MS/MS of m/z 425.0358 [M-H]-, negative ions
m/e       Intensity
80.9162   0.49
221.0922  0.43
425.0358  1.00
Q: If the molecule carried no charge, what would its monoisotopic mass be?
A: 426.0440
Q: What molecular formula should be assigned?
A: C17H19IN2O3
Q: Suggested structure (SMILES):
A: CC1=C(C(=O)OC2CCCC2)C(c2cccc(I)c2)NC(=O)N1
Q: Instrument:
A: Orbitrap ID-X
Q: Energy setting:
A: NCE 20
